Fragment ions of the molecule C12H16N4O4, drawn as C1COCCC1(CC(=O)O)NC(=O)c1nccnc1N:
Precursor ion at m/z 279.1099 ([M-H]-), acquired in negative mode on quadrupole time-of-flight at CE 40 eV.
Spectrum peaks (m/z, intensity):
**BIG PEAKS** 119.0364 [C5H3N4-], 137.0467 [C5H5N4O-]
**MID-SIZE PEAKS** 94.0415 [C4H4N3-]
**SMALL PEAKS** 92.0249 [C4H2N3-], 111.0453 [C6H7O2-]
CCS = 177.4
